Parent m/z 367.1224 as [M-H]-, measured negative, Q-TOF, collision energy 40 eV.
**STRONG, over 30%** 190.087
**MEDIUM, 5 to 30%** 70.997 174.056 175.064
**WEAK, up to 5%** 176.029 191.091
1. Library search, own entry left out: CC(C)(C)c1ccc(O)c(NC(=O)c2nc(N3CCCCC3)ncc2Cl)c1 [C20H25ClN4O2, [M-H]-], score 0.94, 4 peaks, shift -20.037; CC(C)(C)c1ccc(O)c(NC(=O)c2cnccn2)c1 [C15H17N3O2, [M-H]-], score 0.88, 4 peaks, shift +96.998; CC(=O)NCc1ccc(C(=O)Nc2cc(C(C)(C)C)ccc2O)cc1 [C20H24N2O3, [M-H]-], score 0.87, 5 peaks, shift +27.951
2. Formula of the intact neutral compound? C19H20N4O2S
3. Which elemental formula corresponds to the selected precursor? C19H19N4O2S-
4. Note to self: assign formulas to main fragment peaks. 190.087 C11H12NO2-, 176.029 C8H6N3S-, 174.056 C10H8NO2-
5. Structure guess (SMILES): Cc1nc(-c2ncccn2)sc1C(=O)Nc1cc(C(C)(C)C)ccc1O
